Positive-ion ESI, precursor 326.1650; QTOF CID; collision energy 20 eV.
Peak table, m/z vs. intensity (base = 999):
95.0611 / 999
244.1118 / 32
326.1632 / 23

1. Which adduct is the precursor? [M+H]+
2. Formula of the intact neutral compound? C14H23N5O2S
3. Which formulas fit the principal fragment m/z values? 244.1118 C10H18N3O2S+; 95.0611 C5H7N2+
4. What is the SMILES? O=S(=O)(c1cn(C(C)C)cn1)N(CCC)Cc1cnn(C)c1
